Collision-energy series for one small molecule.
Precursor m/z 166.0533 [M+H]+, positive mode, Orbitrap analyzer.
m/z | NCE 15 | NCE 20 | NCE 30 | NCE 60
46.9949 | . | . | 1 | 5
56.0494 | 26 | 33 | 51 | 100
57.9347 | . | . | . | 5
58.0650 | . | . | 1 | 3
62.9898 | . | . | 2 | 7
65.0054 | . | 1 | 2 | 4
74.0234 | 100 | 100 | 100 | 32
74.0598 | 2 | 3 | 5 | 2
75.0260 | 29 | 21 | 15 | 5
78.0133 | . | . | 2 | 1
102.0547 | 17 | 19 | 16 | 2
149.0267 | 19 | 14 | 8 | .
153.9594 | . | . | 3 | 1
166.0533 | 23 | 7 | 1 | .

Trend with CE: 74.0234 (C2H4NO2+) dominant early, 56.0494 (C3H6N+) dominant late.
1. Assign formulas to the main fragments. 149.0267 C5H9O3S+, 102.0547 C4H8NO2+, 75.0260 C3H7S+, 74.0234 C2H4NO2+, 56.0494 C3H6N+
2. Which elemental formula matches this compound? C5H11NO3S
3. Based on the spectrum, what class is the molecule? Carboxylic acids and derivatives / Amino acids, peptides, and analogues
4. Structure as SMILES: C[S+]([O-])CCC(N)C(=O)O
